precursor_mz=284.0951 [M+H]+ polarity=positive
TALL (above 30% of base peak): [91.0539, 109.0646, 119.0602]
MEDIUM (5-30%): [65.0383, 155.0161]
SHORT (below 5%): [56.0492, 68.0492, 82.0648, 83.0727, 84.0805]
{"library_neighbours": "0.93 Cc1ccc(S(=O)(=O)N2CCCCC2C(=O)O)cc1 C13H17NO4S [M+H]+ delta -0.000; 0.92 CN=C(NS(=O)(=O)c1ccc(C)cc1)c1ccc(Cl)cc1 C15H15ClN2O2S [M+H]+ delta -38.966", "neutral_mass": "283.0878", "formula": "C13H17NO4S", "smiles": "Cc1ccc(S(=O)(=O)N2CCCC(C(=O)O)C2)cc1", "instrument": "Orbitrap ID-X", "collision_energy": "NCE 60"}
